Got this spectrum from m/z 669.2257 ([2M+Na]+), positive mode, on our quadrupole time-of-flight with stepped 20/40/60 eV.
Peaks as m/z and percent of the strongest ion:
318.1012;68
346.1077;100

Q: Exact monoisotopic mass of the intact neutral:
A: 323.1182
Q: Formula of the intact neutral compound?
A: C17H14FN5O
Q: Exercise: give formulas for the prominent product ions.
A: 346.1077 C17H14FN5NaO+
Q: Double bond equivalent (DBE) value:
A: 13
Q: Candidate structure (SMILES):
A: C(C(=O)N1CCc2ccccc21)n1nnc(-c2cccc(F)c2)n1
Q: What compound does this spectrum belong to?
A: 1-(2,3-dihydro-1H-indol-1-yl)-2-[5-(3-fluorophenyl)-2H-1,2,3,4-tetrazol-2-yl]ethan-1-one
